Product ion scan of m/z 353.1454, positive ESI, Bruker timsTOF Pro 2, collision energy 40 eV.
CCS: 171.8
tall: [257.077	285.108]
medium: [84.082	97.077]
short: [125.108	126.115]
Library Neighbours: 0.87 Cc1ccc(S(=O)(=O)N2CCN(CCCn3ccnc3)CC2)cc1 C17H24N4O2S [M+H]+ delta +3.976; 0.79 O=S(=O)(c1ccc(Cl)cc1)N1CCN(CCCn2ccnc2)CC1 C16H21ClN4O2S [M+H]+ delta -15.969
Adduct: [M+H]+
Formula: C16H21FN4O2S
Fragments: 285.108 C13H18FN2O2S+, 257.077 C11H14FN2O2S+, 97.077 C5H9N2+, 84.082 C5H10N+
Smiles: O=S(=O)(c1ccc(F)cc1)N1CCN(CCCn2ccnc2)CC1
